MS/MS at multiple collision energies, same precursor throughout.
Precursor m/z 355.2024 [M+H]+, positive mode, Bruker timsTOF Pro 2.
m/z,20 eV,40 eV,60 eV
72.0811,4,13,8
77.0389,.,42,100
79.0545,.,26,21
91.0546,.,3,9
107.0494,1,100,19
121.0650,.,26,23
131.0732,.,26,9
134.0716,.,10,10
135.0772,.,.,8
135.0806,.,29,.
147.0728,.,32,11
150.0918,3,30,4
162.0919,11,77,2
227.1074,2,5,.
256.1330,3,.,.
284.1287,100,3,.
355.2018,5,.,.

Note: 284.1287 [C17H18NO3+] is the top peak at low CE, replaced by 77.0389 [C6H5+] once the energy is high.
What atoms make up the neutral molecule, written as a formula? C21H26N2O3
Inferred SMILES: COc1ccc(C(CNC(=O)COc2ccccc2)N2CCCC2)cc1
Common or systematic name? N-[2-(4-methoxyphenyl)-2-(pyrrolidin-1-yl)ethyl]-2-phenoxyacetamide
